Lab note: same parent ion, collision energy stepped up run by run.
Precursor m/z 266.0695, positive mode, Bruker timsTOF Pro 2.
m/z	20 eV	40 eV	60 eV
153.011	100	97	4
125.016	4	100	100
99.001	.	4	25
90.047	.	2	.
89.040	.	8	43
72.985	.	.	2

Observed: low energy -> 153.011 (C8H6ClO+) base peak; high energy -> 125.016 (C7H6Cl+) base peak.
Adduct	[M+H]+
Fragments	153.011 C8H6ClO+; 125.016 C7H6Cl+; 89.040 C7H5+
Formula	C12H12ClN3O2
Smiles	Cc1nc(CNC(=O)c2ccc(C)c(Cl)c2)no1
